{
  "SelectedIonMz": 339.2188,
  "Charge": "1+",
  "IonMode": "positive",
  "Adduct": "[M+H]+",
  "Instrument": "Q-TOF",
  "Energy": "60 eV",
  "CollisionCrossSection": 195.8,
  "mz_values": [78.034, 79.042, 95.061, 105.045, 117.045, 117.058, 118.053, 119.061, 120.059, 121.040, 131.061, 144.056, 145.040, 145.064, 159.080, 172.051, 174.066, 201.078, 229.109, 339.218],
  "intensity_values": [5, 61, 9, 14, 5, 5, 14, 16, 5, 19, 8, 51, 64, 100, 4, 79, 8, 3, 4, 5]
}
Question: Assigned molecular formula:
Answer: C20H26N4O
Question: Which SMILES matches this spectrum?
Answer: O=C(c1cnn(-c2ccncc2)c1)N1CCCCC12CCCCCC2
